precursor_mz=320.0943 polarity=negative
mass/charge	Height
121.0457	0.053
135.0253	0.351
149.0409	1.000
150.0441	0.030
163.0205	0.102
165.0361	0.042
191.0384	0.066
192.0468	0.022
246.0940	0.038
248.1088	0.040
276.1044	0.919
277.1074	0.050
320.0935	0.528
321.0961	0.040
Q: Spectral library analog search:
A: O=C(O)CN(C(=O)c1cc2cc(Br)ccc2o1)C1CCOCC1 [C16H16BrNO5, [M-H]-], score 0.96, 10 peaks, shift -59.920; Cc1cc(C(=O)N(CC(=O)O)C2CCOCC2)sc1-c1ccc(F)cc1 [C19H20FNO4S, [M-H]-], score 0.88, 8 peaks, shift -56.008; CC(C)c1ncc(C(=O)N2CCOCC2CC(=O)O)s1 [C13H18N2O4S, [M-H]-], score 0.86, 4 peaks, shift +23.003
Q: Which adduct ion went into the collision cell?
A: [M-H]-
Q: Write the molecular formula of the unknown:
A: C16H16FNO5
Q: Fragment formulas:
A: 276.1044 C15H15FNO3-; 165.0361 C9H6FO2-; 163.0205 C9H4FO2-; 135.0253 C8H4FO-; 121.0457 C8H6F-
Q: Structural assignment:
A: O=C(O)CN(C(=O)c1cc2cc(F)ccc2o1)C1CCOCC1
Q: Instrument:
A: Bruker timsTOF Pro 2
Q: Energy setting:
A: 20 eV
Q: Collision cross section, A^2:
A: 178.0
